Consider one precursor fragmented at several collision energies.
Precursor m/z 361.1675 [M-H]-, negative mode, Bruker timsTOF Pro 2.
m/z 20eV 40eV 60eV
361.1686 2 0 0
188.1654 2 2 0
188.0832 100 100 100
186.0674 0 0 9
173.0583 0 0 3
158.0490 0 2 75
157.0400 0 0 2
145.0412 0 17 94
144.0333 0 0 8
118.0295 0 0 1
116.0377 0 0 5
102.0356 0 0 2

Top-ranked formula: C21H22N4O2
Connectivity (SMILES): CN(Cc1nc2ccccc2c(=O)[nH]1)C(=O)NCC1(c2ccccc2)CC1
